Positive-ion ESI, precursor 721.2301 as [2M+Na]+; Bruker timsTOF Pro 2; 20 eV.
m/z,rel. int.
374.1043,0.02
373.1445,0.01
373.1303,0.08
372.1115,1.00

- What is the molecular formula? C15H19N5O3S
